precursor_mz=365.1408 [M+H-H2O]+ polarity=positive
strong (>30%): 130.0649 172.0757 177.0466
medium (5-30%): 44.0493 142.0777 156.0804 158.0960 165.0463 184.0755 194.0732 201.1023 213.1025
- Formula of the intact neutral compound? C22H23ClN2O2
- Which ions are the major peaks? 213.1025 C13H13N2O+; 201.1023 C12H13N2O+; 194.0732 C11H13ClN+; 177.0466 C11H10Cl+; 172.0757 C11H10NO+; 156.0804 C11H10N+; 142.0777 C11H10+; 130.0649 C9H8N+
- Calculate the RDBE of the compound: 12
- Substructures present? amide; alcohol; benzene ring; indole; piperidine; aryl chloride
- Which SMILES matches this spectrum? O=C(CCc1c[nH]c2ccccc12)N1CCC(O)(c2ccc(Cl)cc2)CC1
- MS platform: Orbitrap ID-X
- CE: NCE 30%
